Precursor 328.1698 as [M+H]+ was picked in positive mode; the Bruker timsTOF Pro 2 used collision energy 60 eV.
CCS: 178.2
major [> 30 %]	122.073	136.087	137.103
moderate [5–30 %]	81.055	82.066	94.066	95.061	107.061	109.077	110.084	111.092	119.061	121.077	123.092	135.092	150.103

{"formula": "C15H25N3O3S", "smiles": "Cc1nn(C)c(C)c1C1COCCN1S(=O)(=O)CCC1CC1"}
